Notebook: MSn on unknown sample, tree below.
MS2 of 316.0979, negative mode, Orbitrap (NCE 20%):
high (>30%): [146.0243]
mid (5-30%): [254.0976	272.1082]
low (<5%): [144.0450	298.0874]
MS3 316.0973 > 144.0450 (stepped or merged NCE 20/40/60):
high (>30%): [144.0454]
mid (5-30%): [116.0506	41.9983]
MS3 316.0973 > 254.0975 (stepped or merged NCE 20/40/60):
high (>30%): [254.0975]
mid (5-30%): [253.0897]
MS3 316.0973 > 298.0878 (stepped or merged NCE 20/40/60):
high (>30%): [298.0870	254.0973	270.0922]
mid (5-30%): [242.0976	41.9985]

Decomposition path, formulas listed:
C20H14NO3- -(C11H8O2)-> C9H6NO-
C20H14NO3- -(CH2O3)-> C19H12N-
C20H14NO3- -(H2O)-> C20H12NO2-
{"adduct": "[M-H]-", "formula": "C20H15NO3", "smiles": "O=C(CC1(O)C(=O)Nc2ccccc21)c1ccc2ccccc2c1"}
